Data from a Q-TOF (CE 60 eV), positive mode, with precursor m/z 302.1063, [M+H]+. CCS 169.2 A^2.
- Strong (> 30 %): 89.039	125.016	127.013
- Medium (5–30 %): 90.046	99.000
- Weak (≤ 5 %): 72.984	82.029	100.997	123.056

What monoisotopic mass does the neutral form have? 301.0982
What's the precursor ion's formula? C16H17ClN3O+
Peak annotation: 125.016 C7H6Cl+; 90.046 C7H6+; 89.039 C7H5+
Fragment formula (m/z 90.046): C7H6+
Assign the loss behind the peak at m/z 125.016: C9H11N3O
Are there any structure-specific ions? 125.016 = chlorobenzyl
What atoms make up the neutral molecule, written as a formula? C16H16ClN3O
RDB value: 10
Functional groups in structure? aniline nitrogen; nitrile; benzene ring; pyridine; aryl chloride
SMILES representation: N#CCCCOc1cccnc1NCc1ccc(Cl)cc1
Which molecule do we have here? 4-[(2-{[(4-chlorophenyl)methyl]amino}pyridin-3-yl)oxy]butanenitrile
